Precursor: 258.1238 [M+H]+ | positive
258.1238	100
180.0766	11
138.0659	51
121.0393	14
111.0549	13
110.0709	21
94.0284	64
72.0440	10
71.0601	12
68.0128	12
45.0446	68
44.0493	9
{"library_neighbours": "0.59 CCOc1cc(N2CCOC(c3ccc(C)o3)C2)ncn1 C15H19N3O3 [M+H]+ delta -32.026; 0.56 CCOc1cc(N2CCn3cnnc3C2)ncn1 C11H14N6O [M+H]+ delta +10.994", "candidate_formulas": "C14H15N3O2 (+0.4 ppm), C8H21Cl2N5 (-3.4 ppm), C9H16ClN7 (+3.7 ppm); 8 CHNOPSFCl formulas within 5 ppm", "formula": "C14H15N3O2", "fragments": "180.0766 C8H10N3O2+; 138.0659 C6H8N3O+; 121.0393 C6H5N2O+; 110.0709 C5H8N3+; 72.0440 C3H6NO+", "rdbe": "9", "smiles": "O=c1cc(N2CCOC(c3ccccc3)C2)nc[nH]1", "instrument": "Orbitrap ID-X", "collision_energy": "45% (normalized)"}
